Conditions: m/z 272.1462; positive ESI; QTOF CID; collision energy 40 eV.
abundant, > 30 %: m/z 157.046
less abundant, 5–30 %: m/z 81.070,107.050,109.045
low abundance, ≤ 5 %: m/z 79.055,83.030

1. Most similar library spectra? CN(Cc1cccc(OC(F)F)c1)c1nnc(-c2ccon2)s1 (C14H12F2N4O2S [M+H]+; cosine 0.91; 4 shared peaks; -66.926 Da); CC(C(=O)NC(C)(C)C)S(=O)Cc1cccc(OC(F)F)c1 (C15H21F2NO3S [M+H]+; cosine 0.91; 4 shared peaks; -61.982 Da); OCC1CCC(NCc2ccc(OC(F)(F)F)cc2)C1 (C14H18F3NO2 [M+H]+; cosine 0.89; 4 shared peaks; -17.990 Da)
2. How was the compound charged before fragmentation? [M+H]+
3. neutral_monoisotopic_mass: 271.1384
4. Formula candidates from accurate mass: C14H19F2NO2 (+2.0 ppm), C14H22FNOS (-6.2 ppm), C8H22ClN5O3 (-8.1 ppm); 13 CHNOPSFCl formulas within 10 ppm
5. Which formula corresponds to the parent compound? C14H19F2NO2
6. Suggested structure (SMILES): OCC1CCC(NCc2cccc(OC(F)F)c2)C1
